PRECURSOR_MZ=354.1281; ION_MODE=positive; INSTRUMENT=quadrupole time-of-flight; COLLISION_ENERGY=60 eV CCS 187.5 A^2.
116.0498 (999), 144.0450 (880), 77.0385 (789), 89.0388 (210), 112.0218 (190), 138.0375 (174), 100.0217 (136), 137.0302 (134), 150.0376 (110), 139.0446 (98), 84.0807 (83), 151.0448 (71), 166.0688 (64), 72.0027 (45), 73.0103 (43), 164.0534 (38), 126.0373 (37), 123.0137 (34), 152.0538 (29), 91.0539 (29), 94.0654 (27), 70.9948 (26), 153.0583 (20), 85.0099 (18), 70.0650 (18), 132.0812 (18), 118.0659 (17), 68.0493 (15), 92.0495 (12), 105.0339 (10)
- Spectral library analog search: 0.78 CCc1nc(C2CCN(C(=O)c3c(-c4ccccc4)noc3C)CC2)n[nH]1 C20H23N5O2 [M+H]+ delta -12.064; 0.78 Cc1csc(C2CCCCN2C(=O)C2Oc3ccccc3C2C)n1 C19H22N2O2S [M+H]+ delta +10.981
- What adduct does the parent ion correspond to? [M+H]+
- Which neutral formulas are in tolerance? C12H19N9S2 (+1.0 ppm), C24H16FNO (-2.2 ppm), C19H19N3O2S (+2.9 ppm), C10H23Cl2F2N5O2 (+3.2 ppm); 81 CHNOPSFCl formulas within 10 ppm
- Formula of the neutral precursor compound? C19H19N3O2S
- Fragment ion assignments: 144.0450 C9H6NO+, 138.0375 C7H8NS+, 116.0498 C8H6N+, 112.0218 C5H6NS+, 77.0385 C6H5+
- Predicted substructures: amide, benzene ring, piperidine, thiazole
- Give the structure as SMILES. Cc1csc(C2CCCCN2C(=O)c2cc(-c3ccccc3)no2)n1
- Name: 2-(4-methyl-1,3-thiazol-2-yl)-1-(3-phenyl-1,2-oxazole-5-carbonyl)piperidine
